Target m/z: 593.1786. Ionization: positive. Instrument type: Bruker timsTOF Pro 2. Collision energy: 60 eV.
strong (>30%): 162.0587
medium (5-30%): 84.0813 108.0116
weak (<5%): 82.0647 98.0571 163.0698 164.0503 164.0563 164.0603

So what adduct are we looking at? [2M+H]+. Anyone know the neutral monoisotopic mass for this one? 296.0864. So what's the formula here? C10H20N2O4S2. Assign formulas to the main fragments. 162.0587 C6H12NO2S+, 108.0116 C2H6NO2S+, 84.0813 C5H10N+. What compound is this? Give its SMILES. CC1(S(=O)(=O)NC2CCCN(S(C)(=O)=O)C2)CC1.
